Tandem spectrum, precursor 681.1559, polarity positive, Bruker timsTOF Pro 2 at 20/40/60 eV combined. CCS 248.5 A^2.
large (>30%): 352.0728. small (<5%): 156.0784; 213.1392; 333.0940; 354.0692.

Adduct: [2M+Na]+
Neutral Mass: 329.0830
Formula: C15H17ClFNO4
Name: 1-[2-(2-chloro-4-fluorophenoxy)propanoyl]piperidine-4-carboxylic acid
Smiles: CC(Oc1ccc(F)cc1Cl)C(=O)N1CCC(C(=O)O)CC1
